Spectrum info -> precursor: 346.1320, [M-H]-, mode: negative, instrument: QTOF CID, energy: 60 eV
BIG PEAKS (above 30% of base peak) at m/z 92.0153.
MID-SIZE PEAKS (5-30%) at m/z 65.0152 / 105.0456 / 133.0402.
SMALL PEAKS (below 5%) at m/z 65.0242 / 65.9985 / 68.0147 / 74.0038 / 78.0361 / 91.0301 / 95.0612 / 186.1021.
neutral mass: 347.1382
precursor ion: C19H16N5O2-
formula: C19H17N5O2
smiles: Cc1cc(C)n(-c2cccc(NC(=O)c3cc(-c4ccco4)[nH]n3)c2)n1
name: N-[3-(3,5-dimethyl-1H-pyrazol-1-yl)phenyl]-5-(furan-2-yl)-1H-pyrazole-3-carboxamide
